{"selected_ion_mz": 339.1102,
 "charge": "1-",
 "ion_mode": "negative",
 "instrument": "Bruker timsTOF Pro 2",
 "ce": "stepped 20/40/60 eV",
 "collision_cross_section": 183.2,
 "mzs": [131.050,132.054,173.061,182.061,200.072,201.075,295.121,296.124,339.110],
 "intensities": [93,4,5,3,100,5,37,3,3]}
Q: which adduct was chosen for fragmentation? [M-H]-
Give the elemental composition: C17H16N4O4
Structure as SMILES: c12occ(C(=O)N3Cc4nnc(C)n4CC3C(=O)O)c1cccc2C
